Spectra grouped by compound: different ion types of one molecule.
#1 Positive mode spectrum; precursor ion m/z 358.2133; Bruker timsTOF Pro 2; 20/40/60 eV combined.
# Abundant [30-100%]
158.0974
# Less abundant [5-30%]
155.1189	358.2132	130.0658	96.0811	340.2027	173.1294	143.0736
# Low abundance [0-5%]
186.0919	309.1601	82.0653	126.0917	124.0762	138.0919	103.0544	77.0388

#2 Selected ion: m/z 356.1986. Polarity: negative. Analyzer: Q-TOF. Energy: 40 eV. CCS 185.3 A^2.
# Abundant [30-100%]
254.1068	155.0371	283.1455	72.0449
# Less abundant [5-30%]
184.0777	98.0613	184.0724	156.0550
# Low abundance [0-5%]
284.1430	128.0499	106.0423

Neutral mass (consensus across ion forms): 357.2060 from 358.2133 as [M+H]+; 357.2059 from 356.1986 as [M-H]-
Formula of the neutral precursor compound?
C20H27N3O3
Formula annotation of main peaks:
from the [M-H]- precursor, 283.1455 C17H19N2O2-, 254.1068 C15H14N2O2-, 184.0777 C12H10NO-, 155.0371 C10H5NO-, 72.0449 C3H6NO-
Proper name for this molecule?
2-{1-[2-(1-ethyl-1H-indol-3-yl)acetyl]-3-hydroxypiperidin-3-yl}-N-methylacetamide
Resolved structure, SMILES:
C1CCC(O)(CC(=O)NC)CN1C(=O)Cc1cn(CC)c2ccccc12
